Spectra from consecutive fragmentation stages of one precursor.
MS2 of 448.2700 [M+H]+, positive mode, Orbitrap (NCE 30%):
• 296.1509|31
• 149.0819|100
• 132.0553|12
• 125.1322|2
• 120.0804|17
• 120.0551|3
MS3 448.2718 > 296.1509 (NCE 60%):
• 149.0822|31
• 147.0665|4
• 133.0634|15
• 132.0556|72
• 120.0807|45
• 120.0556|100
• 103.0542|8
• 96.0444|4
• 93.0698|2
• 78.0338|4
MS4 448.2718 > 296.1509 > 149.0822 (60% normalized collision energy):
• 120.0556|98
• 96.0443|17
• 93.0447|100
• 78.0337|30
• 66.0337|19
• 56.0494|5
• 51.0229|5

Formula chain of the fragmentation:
C26H34N5O2+ -(C10H16O)-> C16H18N5O+ -(C9H9NO)-> C7H9N4+
Formula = C26H33N5O2
Smiles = CC(C)C1CCC(C(=O)NC(Cc2ccccc2)C(=O)NCc2nnc3ccccn23)CC1
